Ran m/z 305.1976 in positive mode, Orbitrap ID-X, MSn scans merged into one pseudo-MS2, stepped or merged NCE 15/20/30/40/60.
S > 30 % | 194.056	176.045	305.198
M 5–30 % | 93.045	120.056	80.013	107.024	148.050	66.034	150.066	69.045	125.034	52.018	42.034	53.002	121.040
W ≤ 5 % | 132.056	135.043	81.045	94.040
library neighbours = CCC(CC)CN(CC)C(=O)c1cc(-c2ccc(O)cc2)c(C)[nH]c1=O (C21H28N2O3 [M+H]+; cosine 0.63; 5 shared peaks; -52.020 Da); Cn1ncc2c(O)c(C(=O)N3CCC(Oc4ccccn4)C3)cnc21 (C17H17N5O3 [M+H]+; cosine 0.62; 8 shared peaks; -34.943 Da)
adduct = [M+H]+
formula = C16H24N4O2
precursor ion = C16H25N4O2+
fragments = 176.045 C8H6N3O2+; 148.050 C7H6N3O+; 120.056 C6H6N3+
rdbe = 7
groups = amide; pyrazole
smiles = Cc1nn2cc[nH]c(=O)c2c1C(=O)N(CC(C)C)CC(C)C
